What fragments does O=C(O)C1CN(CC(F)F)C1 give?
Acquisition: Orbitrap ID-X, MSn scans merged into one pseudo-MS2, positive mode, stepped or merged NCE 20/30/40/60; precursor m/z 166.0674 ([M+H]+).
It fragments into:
m/z 94.0462 = 100 C3H6F2N+ | 166.0676 = 64 C6H10F2NO2+ | 74.0399 = 59 C3H5FN+ | 55.0177 = 52 C3H3O+ | 47.0291 = 11 C2H4F+ | 41.0260 = 11 C2H3N+ | 122.0776 = 9 C5H10F2N+ | 42.0339 = 8 C2H4N+.
